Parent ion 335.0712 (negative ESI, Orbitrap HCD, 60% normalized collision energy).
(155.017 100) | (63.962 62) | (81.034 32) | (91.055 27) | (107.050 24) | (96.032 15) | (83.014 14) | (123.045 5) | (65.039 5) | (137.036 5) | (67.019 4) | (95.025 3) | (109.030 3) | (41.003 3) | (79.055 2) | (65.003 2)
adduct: [M-H]-
candidate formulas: C21H14F2S (+0.1 ppm), C15H16N2O5S (+1.4 ppm), C9H17N6O4PS (+4.5 ppm); 54 CHNOPSFCl formulas within 5 ppm
formula: C15H16N2O5S
name: N'-(3-acetyl-4-hydroxy-6-methyl-2H-pyran-2-ylidene)-4-methylbenzenesulfonohydrazide
smiles: c1(=O)cc(C)oc(NNS(=O)(=O)c2ccc(C)cc2)c1C(C)=O
